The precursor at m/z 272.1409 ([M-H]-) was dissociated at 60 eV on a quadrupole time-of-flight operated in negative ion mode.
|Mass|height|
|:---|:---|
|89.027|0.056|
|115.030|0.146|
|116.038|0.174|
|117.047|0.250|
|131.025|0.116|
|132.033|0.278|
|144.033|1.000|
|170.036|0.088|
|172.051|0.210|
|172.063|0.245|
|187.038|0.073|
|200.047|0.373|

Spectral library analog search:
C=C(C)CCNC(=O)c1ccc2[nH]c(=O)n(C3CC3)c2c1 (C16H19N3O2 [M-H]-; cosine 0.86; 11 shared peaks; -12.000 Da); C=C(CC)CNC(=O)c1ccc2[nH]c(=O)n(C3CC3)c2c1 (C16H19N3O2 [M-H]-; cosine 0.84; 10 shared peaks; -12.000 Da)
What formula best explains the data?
C15H19N3O2
Exercise: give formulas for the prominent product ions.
200.047 C10H6N3O2-, 172.063 C10H8N2O-, 172.051 C9H6N3O-, 144.033 C8H4N2O-, 132.033 C7H4N2O-, 117.047 C7H5N2-, 116.038 C7H4N2-, 115.030 C7H3N2-
Enter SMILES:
CC(C)CNC(=O)c1ccc2[nH]c(=O)n(C3CC3)c2c1
